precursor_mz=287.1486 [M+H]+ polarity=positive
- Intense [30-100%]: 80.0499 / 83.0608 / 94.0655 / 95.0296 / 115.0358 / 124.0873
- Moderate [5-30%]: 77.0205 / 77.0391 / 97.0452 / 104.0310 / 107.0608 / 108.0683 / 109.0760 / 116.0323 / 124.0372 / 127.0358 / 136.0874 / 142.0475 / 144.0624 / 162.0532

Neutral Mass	286.1405
Candidate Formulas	C8H15FN10O (-0.4 ppm), C13H17F3N4 (+2.8 ppm), C8H18N10S (-8.2 ppm); 25 CHNOPSFCl formulas within 10 ppm
Formula	C13H17F3N4
Smiles	Cc1cc(NCC23CNCC2(C(F)(F)F)C3)nc(C)n1
Instrument	Bruker timsTOF Pro 2
Collision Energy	60 eV
